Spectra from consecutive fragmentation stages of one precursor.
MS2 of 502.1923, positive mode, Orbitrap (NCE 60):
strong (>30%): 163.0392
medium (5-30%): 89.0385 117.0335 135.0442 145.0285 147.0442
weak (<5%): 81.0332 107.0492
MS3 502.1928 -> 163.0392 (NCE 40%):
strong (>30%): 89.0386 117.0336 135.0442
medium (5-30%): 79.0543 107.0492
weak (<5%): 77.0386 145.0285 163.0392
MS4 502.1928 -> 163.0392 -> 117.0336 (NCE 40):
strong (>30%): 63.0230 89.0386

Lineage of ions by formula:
C22H32NO12+ -(C13H25NO9)-> C9H7O3+ -(CH2O2)-> C8H5O+
Question: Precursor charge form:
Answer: [M+NH4]+
Question: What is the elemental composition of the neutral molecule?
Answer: C22H28O12
Question: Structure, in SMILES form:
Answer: C(C)(COC1OC(COC(=O)C=Cc2ccc(O)c(O)c2)C(O)C(O)C1O)C1(O)COC(=O)C1
